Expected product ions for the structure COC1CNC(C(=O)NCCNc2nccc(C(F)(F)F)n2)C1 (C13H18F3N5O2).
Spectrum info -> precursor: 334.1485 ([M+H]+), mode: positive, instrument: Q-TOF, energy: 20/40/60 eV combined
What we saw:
68.050 <47%>
100.076 <100%>
169.045 <4%>
170.052 <4%>
190.059 <53%>
207.086 <41%>
217.070 <33%>
316.139 <10%>
334.149 <56%>
Collision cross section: 170.2
